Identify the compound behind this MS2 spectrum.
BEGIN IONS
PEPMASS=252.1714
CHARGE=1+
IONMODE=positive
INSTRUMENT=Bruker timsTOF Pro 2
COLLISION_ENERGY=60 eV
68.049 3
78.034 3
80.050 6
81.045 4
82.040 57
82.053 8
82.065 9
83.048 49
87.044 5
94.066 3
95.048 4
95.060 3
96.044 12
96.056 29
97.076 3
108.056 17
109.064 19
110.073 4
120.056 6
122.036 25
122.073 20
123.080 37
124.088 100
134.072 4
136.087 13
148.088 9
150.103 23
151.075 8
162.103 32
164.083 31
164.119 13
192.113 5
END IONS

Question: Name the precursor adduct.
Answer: [M+H]+
Question: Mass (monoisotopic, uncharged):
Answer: 251.1634
Question: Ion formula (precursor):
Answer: C13H22N3O2+
Question: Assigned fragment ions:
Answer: 164.083 C8H10N3O+, 162.103 C9H12N3+, 150.103 C8H12N3+, 124.088 C6H10N3+, 122.036 C5H4N3O+, 96.056 C4H6N3+, 83.048 C5H7O+, 82.040 C3H4N3+
Question: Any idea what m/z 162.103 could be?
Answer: C9H12N3+
Question: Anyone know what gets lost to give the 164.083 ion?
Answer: C5H12O
Question: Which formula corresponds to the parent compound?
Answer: C13H21N3O2
Question: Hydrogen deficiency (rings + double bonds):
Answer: 5
Question: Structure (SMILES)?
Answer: CC(C)OC1(c2nnc3n2CCCC3)CCOC1
